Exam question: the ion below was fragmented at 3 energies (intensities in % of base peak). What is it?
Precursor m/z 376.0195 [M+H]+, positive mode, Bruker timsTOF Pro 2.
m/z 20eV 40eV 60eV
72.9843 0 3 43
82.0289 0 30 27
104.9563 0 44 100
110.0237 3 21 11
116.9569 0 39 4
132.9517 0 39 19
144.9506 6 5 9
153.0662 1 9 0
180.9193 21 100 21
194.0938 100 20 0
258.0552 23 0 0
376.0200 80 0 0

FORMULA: C13H14ClN3O4S2
SMILES: Cc1cc(C(=O)N2CCN(S(=O)(=O)c3ccc(Cl)s3)CC2)on1
